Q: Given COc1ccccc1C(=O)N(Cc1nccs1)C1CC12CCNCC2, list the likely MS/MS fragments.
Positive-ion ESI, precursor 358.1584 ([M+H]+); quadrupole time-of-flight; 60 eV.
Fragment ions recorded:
77.039 50
79.055 6
92.026 15
105.034 4
120.021 4
135.045 100
CCS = 181.1
